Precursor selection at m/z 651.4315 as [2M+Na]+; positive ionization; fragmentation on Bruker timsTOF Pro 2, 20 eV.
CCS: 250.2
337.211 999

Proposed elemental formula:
C16H30N2O4
Annotated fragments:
337.211 C16H30N2NaO4+
